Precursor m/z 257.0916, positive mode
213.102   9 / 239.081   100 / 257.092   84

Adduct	[M+H]+
Formula	C14H12N2O3
Precursor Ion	C14H13N2O3+
Groups	carboxylic acid; amide; benzene ring; pyridine
Smiles	Cc1cccc(C(=O)O)c1NC(=O)c1ccncc1
Name	3-methyl-2-(pyridine-4-amido)benzoic acid
Instrument	Orbitrap ID-X
Collision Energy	NCE 20
